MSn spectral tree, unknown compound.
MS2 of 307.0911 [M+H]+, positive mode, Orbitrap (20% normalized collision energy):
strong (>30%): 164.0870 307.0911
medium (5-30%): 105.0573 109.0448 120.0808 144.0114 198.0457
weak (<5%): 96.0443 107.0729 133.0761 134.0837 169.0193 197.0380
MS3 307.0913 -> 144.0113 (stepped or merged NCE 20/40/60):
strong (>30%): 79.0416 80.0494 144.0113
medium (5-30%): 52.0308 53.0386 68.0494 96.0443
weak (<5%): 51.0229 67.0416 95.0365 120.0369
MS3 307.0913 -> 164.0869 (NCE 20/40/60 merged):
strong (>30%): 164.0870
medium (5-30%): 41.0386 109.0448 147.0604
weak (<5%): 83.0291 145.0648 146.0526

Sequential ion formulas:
C15H16FN2O2S+ -(C10H10FN)-> C5H6NO2S+
C15H16FN2O2S+ -(C5H5NO2S)-> C10H11FN+
1. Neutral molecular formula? C15H15FN2O2S
2. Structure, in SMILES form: O=S(=O)(c1cccnc1)N(Cc1ccc(F)cc1)C1CC1
